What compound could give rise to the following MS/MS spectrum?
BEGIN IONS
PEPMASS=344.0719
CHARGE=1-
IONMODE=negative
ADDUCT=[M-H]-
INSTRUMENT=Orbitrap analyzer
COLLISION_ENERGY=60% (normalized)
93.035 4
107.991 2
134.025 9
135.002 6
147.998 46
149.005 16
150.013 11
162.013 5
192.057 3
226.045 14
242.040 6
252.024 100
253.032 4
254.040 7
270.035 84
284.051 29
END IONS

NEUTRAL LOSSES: C3H6O2 (C3H6O2 (methyl acetate or propionic acid)) to 270.035
FORMULA: C16H15N3O4S
SMILES: COc1ccc(CNc2ncnc3c(C(=O)O)csc23)c(OC)c1
